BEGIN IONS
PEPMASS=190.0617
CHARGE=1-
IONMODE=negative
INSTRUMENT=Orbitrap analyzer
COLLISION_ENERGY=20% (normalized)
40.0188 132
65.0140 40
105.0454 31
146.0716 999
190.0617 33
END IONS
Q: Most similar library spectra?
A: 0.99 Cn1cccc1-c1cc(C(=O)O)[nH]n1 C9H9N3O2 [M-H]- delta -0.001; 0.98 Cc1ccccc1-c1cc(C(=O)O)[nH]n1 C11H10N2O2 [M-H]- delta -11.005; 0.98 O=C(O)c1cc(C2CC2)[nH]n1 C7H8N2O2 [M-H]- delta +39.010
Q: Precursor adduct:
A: [M-H]-
Q: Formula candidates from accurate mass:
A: C9H9N3O2 (-2.6 ppm)
Q: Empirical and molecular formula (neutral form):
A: C9H9N3O2
Q: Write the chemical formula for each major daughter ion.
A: 146.0716 C8H8N3-; 65.0140 C3HN2-
Q: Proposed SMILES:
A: Cn1ccc(-c2cc(C(=O)O)[nH]n2)c1
